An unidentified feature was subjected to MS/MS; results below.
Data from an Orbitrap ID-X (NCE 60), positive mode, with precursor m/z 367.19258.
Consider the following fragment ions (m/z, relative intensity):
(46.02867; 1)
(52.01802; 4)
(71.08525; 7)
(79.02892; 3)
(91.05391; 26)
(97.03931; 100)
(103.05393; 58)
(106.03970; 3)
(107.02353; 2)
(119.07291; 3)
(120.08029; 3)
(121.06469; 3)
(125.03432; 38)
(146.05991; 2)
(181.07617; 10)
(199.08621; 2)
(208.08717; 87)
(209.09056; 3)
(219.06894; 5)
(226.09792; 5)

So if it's [M+H-H2O]+, the molecule itself is 367.19258 + 17.0033 = 384.1959 Da.
Allowing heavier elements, C19H25BN4O4 fits at -2.6 ppm (RDBE 10).
Top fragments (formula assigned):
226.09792 C13H12N3O+, loss of C6H12BNO2
208.08717 C13H10N3+, loss of C6H14BNO3
103.05393 C8H7+, loss of C11H17BN4O3
91.05391 C7H7+, loss of C12H17BN4O3; benzyl/tropylium
71.08525 C5H11+, loss of C14H13BN4O3
The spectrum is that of Bortezomib, C19H25BN4O4, SMILES CC(C)CC(NC(=O)C(Cc1ccccc1)NC(=O)c1cnccn1)B(O)O.
What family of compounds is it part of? Amino acids, peptides, and analogues
